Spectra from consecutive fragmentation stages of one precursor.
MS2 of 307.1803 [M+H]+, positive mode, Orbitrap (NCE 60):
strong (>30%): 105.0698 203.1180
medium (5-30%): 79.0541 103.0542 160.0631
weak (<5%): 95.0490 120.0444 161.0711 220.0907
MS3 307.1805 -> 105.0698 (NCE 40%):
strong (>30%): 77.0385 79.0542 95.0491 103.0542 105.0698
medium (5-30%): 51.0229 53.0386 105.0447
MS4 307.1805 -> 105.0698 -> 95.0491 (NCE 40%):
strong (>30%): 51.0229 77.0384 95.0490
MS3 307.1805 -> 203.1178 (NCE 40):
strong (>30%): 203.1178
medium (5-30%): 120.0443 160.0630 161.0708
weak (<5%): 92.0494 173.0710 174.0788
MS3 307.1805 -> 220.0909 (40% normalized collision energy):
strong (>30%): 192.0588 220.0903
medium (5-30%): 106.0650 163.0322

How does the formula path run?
C20H23N2O+ -(C12H14N2O)-> C8H9+
C20H23N2O+ -(C8H8)-> C12H15N2O+
FORMULA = C20H22N2O
SMILES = CCCCc1nc2ccccc2c(=O)n1CCc1ccccc1
NAME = 2-butyl-3-(2-phenylethyl)-4(3H)-quinazolinone
